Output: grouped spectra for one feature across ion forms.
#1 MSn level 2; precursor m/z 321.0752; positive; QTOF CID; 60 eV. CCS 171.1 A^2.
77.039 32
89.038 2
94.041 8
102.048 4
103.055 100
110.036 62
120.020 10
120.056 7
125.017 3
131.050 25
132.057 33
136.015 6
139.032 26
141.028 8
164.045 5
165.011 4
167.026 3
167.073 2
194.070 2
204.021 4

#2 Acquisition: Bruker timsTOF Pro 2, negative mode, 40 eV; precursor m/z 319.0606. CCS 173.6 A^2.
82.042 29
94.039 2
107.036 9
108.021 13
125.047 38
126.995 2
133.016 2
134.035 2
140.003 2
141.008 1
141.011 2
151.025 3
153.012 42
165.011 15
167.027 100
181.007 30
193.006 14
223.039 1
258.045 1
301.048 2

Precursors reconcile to 320.0679 from 321.0752 as [M+H]+; 320.0679 from 319.0606 as [M-H]-.
Elemental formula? C14H13ClN4O3. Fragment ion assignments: from the [M-H]- precursor, 181.007 C9H6ClO2-, 167.027 C9H8ClO-, 153.012 C8H6ClO-, 125.047 C4H5N4O-, 82.042 C3H4N3-. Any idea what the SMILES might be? NC(=O)c1[nH]ncc1NC(=O)C1COc2ccc(Cl)cc2C1.
